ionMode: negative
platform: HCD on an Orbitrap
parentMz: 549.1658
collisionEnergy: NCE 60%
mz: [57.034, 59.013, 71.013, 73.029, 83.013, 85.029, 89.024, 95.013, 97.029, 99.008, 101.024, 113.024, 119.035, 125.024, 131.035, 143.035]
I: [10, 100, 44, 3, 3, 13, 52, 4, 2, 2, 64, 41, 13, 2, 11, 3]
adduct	[M+HCOO]-
neutral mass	504.1690
candidate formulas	C18H35Cl2FN6OS2 (+0.2 ppm), C15H29F5N4O7S (-0.2 ppm), C24H29FN4O3S2 (+2.2 ppm), C18H32O16 (-2.9 ppm), C18H30FN8O2PS2 (+4.2 ppm); 209 CHNOPSFCl formulas within 5 ppm
formula	C18H32O16
fragments	131.035 C5H7O4-, 119.035 C4H7O4-, 113.024 C5H5O3-, 101.024 C4H5O3-, 89.024 C3H5O3-, 85.029 C4H5O2-, 71.013 C3H3O2-, 59.013 C2H3O2-
diagnostic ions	113.024 = hexuronic-acid or hexose ring fragment, 59.013 = acetate or sugar cross-ring ion
class	Carbohydrates and carbohydrate conjugates
groups	alcohol, glycoside
smiles	OC1C(O)C(CO)OC(OC2C(O)C(CO)OC2(CO)OC2OC(CO)C(O)C(O)C2O)C1O
name	Melezitose
